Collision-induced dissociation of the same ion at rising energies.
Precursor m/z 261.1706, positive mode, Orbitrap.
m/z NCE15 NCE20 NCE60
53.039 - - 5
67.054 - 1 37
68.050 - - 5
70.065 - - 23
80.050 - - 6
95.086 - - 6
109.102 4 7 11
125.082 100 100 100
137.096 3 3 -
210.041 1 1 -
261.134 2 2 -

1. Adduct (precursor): [M+H]+
2. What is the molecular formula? C14H20N4O
3. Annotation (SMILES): O=C(CC1CC2CCC1C2)N1CCCc2n[nH]nc21
